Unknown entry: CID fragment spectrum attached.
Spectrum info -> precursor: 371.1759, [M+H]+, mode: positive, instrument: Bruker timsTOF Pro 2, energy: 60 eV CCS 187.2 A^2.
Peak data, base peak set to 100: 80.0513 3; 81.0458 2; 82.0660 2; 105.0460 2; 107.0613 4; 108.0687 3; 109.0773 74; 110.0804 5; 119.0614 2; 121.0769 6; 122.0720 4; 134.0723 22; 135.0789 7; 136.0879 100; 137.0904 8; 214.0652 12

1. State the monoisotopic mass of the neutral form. 370.1675
2. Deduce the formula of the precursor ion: C16H27N4O4S+
3. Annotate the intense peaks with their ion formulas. 136.0879 C7H10N3+; 134.0723 C7H8N3+; 122.0720 C6H8N3+; 121.0769 C7H9N2+; 109.0773 C6H9N2+; 107.0613 C6H7N2+
4. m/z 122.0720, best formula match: C6H8N3+
5. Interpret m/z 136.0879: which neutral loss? C9H17NO4S
6. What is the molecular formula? C16H26N4O4S
7. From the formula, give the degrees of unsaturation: 6
8. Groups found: amide, sulfonamide, pyrazole
9. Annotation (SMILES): Cn1ncc2c1CCN(S(C)(=O)=O)C2C(=O)N1CCCOC(C)(C)C1
